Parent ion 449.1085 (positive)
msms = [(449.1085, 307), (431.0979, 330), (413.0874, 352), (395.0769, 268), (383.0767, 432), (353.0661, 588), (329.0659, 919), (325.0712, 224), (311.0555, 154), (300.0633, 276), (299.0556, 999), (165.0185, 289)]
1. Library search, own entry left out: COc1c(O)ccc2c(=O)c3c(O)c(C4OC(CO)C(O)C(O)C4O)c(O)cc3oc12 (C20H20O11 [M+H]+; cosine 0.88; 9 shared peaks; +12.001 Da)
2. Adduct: [M+H]+
3. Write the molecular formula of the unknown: C21H20O11
4. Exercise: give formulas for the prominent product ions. 413.0874 C21H17O9+; 383.0767 C20H15O8+; 353.0661 C19H13O7+; 329.0659 C17H13O7+; 299.0556 C16H11O6+
5. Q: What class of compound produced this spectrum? Flavonoids / Flavonoid glycosides
6. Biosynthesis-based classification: Shikimates and Phenylpropanoids; Flavonoids
7. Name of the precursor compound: Orientin
8. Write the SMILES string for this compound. O=c1cc(-c2ccc(O)c(O)c2)oc2c(C3OC(CO)C(O)C(O)C3O)c(O)cc(O)c12
9. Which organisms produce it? Passiflora incarnata, Vitex polygama, among others
10. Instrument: Orbitrap ID-X
11. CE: merged NCE 20/30/60
